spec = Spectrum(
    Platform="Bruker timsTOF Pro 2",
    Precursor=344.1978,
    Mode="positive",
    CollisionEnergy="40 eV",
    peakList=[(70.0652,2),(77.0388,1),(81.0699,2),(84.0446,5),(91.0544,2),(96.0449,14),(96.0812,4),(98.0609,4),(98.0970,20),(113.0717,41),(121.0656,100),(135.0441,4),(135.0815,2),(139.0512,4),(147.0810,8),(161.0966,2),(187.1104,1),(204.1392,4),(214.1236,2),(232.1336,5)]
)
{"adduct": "[M+H]+", "precursor_ion": "C19H26N3O3+", "fragments": "147.0810 C10H11O+, 121.0656 C8H9O+, 113.0717 C5H9N2O+, 98.0970 C6H12N+, 96.0449 C5H6NO+", "diagnostic_ions": "91.0544 = benzyl/tropylium", "formula": "C19H25N3O3", "rdbe": "9", "smiles": "COc1ccc(C2CCCCCN2C(=O)NCc2cc(C)on2)cc1"}
